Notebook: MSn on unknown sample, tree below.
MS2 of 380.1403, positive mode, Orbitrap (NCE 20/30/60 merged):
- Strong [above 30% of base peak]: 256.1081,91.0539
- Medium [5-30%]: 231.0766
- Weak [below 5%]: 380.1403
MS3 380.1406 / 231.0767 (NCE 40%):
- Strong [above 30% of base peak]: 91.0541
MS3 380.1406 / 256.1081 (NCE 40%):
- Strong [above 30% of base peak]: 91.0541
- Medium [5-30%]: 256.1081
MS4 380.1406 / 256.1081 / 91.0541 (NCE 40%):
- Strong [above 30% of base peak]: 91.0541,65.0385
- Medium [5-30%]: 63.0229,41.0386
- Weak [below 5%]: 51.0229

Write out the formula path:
C21H19FN3O3+, minus C7H5FO gives C14H14N3O2+, minus C7H7N3O2 gives C7H7+
Which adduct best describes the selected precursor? [M+H]+
What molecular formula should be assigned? C21H18FN3O3
Proposed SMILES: c12c(F)cccc1OCCN(C(=O)c1cnc(OCc3ccccc3)cn1)C2
